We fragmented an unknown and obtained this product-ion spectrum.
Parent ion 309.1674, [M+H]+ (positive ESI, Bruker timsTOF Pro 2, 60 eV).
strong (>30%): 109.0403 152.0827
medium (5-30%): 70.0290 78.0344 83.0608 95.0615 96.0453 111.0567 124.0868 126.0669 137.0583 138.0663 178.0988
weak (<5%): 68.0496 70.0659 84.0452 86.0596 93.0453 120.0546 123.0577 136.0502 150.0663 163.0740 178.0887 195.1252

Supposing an [M+H]+ ion, M works out to 309.1674 - 1.0073 = 308.1601 Da.
My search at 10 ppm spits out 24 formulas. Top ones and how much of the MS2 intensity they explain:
C13H20N6O3 +1.4 ppm, 99%
C11H22F2N6S +2.1 ppm, 90%
C10H21FN6O4 -2.3 ppm, 91%
C13H23ClF2N4 +7.1 ppm, 84%
C11H19F3N6O +9.3 ppm, 90%
Scoring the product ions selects C13H20N6O3 (mass error +1.4 ppm, RDBE 7).
Main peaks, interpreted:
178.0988 C9H12N3O+, loss of C4H9N3O2
152.0827 C7H10N3O+, loss of C6H11N3O2
124.0868 C6H10N3+, loss of C7H11N3O3
111.0567 C5H7N2O+, loss of C8H14N4O2
109.0403 C5H5N2O+, loss of C8H16N4O2
96.0453 C5H6NO+, loss of C8H15N5O2
95.0615 C5H7N2+, loss of C8H14N4O3
83.0608 C4H7N2+, loss of C9H14N4O3
70.0290 C3H4NO+, loss of C10H17N5O2
Cleaved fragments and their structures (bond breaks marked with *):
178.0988 *CCN(CC*)c1nccc(OC)n1
111.0567 *c1nccc(OC)n1
109.0403 *c1nccc(OC)n1
83.0608 *N1CCN(*)CC1
The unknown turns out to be {3-[4-(4-methoxypyrimidin-2-yl)piperazin-1-yl]-3-oxopropyl}urea; its formula is C13H20N6O3 and its SMILES is COc1ccnc(N2CCN(C(=O)CCNC(N)=O)CC2)n1.
